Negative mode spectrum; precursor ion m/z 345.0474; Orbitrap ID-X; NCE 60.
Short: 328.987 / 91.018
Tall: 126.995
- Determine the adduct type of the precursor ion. [M-H]-
- what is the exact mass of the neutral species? 346.0543
- Which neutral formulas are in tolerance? C17H15ClN2O2S (+1.2 ppm), C13H16FN2O4PS (-1.6 ppm), C15H17ClFO4P (+2.8 ppm), C13H13F3N4S2 (+3.8 ppm); 62 CHNOPSFCl formulas within 5 ppm
- Assigned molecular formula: C17H15ClN2O2S
- Precursor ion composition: C17H14ClN2O2S-
- Annotated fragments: 126.995 C6H4ClO-
- Anyone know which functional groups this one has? amide; aniline nitrogen; benzene ring; aryl chloride
- Structure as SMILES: O=C(COc1ccccc1Cl)NC(=S)N1CCc2ccccc21
